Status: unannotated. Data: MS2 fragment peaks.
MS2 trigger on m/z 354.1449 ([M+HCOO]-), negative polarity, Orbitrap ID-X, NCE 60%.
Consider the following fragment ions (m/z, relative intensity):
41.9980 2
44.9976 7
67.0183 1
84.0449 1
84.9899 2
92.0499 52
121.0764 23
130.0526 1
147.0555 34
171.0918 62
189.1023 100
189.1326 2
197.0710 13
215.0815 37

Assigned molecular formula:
C18H19N3O2
Top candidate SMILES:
C(=O)(Nc1cccc(NC(=O)Nc2ccccc2)c1C)C1CC1
